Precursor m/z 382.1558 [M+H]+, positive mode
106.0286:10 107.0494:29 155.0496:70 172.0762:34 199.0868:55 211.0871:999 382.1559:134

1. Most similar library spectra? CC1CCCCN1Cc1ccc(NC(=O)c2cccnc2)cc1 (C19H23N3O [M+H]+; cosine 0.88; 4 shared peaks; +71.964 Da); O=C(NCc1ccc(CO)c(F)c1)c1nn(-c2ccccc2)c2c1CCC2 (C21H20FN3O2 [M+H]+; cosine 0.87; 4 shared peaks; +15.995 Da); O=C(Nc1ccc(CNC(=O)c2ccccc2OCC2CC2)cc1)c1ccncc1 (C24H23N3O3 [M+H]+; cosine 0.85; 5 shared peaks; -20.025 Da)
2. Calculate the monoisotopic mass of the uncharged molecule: 381.1477
3. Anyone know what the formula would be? C24H19N3O2
4. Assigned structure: O=C(Nc1ccc(CNC(=O)c2cccc3ccccc23)cc1)c1ccncc1
5. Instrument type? Bruker timsTOF Pro 2
6. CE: 20 eV
7. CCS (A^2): 184.0
